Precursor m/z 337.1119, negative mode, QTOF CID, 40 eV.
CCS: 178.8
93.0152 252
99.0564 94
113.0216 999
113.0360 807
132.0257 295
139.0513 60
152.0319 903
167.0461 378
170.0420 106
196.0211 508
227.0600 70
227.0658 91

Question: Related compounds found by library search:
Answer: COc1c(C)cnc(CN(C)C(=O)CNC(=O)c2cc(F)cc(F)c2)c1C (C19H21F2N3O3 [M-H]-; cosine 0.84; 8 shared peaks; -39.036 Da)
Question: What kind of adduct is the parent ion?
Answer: [M-H]-
Question: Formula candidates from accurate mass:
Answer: C15H16F2N4O3 (+0.4 ppm), C7H21ClF2N8OS (-7.1 ppm), C21H22S2 (+8.5 ppm); 72 CHNOPSFCl formulas within 10 ppm
Question: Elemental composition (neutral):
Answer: C15H16F2N4O3
Question: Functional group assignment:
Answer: amide, benzene ring, aryl fluoride
Question: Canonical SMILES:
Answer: c1(C(C)N(C)C(=O)CNC(=O)c2cc(F)cc(F)c2)nc(C)no1
